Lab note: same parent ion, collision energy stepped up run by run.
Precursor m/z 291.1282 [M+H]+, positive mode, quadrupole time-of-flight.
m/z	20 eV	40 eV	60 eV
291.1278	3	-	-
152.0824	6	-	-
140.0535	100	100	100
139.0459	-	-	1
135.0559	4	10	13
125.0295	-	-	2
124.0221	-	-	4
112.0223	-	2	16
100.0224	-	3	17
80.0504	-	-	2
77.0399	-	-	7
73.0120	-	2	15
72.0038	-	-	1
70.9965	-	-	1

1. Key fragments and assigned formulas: 140.0535 C7H10NS+, 135.0559 C7H7N2O+, 100.0224 C4H6NS+
2. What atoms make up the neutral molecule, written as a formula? C14H18N4OS
3. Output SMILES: Cc1csc(C(C)(C)NC(=O)c2cc(C3CC3)[nH]n2)n1
